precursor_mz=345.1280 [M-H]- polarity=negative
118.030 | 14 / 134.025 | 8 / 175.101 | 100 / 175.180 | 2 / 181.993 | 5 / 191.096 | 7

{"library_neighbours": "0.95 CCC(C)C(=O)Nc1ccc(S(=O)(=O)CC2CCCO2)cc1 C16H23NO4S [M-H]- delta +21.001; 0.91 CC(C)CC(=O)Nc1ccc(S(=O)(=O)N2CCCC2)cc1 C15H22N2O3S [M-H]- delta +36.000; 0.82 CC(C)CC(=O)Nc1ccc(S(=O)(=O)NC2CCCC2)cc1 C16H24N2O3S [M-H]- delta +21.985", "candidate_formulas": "C18H22N2O3S (+0.5 ppm), C10H18N8O6 (+1.0 ppm), C13H25F2O6P (-1.2 ppm), C16H21F3N2OS (+7.5 ppm); 76 CHNOPSFCl formulas within 10 ppm", "formula": "C18H22N2O3S", "fragments": "181.993 C7H4NO3S-; 175.101 C11H13NO-; 118.030 C7H4NO-", "groups": "amide, aniline nitrogen, sulfonamide, benzene ring", "smiles": "CN(c1ccccc1)S(=O)(=O)c1ccc(NC(=O)C(C)(C)C)cc1", "name": "2,2-dimethyl-N-{4-[methyl(phenyl)sulfamoyl]phenyl}propanamide", "instrument": "Bruker timsTOF Pro 2", "collision_energy": "40 eV", "ccs": "186.3"}
